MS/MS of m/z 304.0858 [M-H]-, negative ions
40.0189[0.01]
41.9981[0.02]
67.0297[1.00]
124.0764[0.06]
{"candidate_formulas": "C10H21F2NO3S2 (-0.1 ppm), C15H16ClN3O2 (-0.1 ppm), C14H16N3O3P (+0.5 ppm), C10H13F2N5O4 (-1.6 ppm), C8H16ClN9S (-2.3 ppm); 22 CHNOPSFCl formulas within 5 ppm", "formula": "C15H16ClN3O2", "fragments": "67.0297 C3H3N2-", "diagnostic_ions": "41.9981 = cyanate", "smiles": "C1CC(n2nccc2C(=O)Nc2cccc(Cl)c2)CCO1", "instrument": "Orbitrap ID-X", "collision_energy": "60% (normalized)"}
